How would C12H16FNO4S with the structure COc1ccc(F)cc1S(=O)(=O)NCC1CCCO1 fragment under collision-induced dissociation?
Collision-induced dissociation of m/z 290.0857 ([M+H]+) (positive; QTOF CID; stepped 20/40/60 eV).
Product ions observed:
big peaks (>30%) | 85.065 [C5H9O+] 95.029 [C6H4F+] 97.045 [C6H6F+] 189.002 [C7H6FO3S+]
mid-size peaks (5-30%) | 67.054 [C5H7+] 74.015 [C6H2+] 75.023 [C6H3+] 77.039 [C6H5+] 84.081 [C5H10N+] 110.017 [C6H3FO+] 141.035 164.038 [C5H10NO3S+] 206.029 [C7H9FNO3S+] 218.029 [C8H9FNO3S+] 272.075 [C12H15FNO3S+] 290.086 [C12H17FNO4S+]
